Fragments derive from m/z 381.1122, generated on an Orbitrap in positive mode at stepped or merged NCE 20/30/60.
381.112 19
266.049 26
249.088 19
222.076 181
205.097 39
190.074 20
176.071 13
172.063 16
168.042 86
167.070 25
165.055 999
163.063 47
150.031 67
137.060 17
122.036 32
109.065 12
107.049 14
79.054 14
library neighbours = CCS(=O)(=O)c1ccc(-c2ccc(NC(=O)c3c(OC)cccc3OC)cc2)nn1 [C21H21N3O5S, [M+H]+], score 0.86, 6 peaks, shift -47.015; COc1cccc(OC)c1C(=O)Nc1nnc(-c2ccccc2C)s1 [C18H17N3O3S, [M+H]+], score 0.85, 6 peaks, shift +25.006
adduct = [M+H]+
formula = C17H20N2O6S
rdbe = 9
class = Organic acids and derivatives > Carboxylic acids and derivatives > Amino acids, peptides, and analogues
smiles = COc1cccc(OC)c1C(=O)NC1C(=O)N2C1SC(C)(C)C2C(=O)O
name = methicillin
reported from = Tanacetum argenteum
